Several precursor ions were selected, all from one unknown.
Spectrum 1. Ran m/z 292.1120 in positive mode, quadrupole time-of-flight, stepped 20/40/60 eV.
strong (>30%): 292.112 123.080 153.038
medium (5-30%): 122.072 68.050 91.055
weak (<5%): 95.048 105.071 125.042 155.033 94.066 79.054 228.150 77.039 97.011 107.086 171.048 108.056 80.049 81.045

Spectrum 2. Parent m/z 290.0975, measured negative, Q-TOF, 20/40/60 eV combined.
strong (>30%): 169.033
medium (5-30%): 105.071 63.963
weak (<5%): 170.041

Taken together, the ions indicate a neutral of 291.1047 from 292.1120 as [M+H]+, 291.1048 from 290.0975 as [M-H]-.
Q: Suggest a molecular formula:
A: C14H17N3O2S
Q: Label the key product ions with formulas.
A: from the [M+H]+ precursor, 153.038 C8H9OS+, 125.042 C7H9S+, 122.072 C6H8N3+, 105.071 C8H9+, 91.055 C7H7+
Q: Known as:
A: 3-cyclopropyl-5-[(3,4-dimethylbenzenesulfonyl)methyl]-1H-1,2,4-triazole
Q: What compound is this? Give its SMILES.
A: Cc1ccc(S(=O)(=O)Cc2nc(C3CC3)n[nH]2)cc1C
